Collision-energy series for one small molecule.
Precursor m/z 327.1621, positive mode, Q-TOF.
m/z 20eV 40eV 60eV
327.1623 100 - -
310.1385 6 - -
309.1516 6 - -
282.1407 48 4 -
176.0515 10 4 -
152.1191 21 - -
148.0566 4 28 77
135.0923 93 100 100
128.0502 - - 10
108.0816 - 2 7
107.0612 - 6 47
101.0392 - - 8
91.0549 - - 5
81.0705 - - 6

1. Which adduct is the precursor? [M+H]+
2. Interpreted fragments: 148.0566 C9H7FN+
3. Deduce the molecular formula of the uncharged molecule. C18H19FN4O
4. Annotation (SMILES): O=C(Cc1c[nH]c2cc(F)ccc12)NCc1[nH]nc2c1CCCC2
5. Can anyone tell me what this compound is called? 2-(6-fluoro-1H-indol-3-yl)-N-[(4,5,6,7-tetrahydro-2H-indazol-3-yl)methyl]acetamide
